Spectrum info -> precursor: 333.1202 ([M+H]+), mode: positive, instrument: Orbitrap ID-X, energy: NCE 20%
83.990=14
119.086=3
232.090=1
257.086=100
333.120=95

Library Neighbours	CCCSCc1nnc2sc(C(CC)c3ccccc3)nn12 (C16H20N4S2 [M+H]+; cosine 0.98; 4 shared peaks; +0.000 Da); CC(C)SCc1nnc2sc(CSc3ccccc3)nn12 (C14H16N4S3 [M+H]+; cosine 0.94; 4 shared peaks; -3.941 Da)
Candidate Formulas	C16H20N4S2 (0.0 ppm), C9H22Cl2N6O3 (-0.4 ppm), C12H25FO5S2 (+0.5 ppm), C13H21FN4OS2 (-3.5 ppm), C11H24O9S (-3.6 ppm); 35 CHNOPSFCl formulas within 5 ppm
Formula	C16H20N4S2
Fragments	257.086 C13H13N4S+
Smiles	CCCSCc1nnc2sc(Cc3ccc(C)c(C)c3)nn12
